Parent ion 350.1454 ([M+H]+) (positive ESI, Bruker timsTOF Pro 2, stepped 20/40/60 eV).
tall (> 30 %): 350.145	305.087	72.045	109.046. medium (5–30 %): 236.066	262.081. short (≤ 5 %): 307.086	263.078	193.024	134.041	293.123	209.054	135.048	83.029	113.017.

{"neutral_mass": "349.1373", "precursor_ion": "C16H21FN5OS+", "neutral_losses": "C2H7N (dimethylamine or ethylamine) to 305.087", "formula": "C16H20FN5OS", "rdbe": "9", "smiles": "CN(C)C(=O)N1CCN(c2nnc(Cc3ccc(F)cc3)s2)CC1"}
